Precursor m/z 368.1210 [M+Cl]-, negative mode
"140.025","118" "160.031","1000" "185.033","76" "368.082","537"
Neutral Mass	333.1511
Formula	C17H23N3O2S
Smiles	NC(=O)NCC1CCCN(C(=O)C2CCSc3ccccc32)C1
Instrument	Orbitrap ID-X
Collision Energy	merged NCE 20/30/60
